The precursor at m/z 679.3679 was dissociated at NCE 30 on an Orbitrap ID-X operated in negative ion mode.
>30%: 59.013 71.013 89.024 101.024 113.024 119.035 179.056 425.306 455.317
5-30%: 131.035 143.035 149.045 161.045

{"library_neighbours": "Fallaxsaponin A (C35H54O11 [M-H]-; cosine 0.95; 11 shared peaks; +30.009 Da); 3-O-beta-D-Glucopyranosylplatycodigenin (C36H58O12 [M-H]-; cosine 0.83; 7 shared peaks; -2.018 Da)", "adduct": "[M-H]-", "formula": "C36H56O12", "precursor_ion": "C36H55O12-", "fragments": "455.317 C29H43O4-; 89.024 C3H5O3-; 59.013 C2H3O2-", "class": "Lipids and lipid-like molecules > Prenol lipids", "smiles": "CC1(C)CCC2(C(=O)O)CCC3(CO)C(=CCC4C5(C)CC(O)C(OC6OC(CO)C(O)C(O)C6O)C(C)(C(=O)O)C5CCC43C)C2C1", "name": "Tenuifolin", "main_family": "Polygalaceae"}
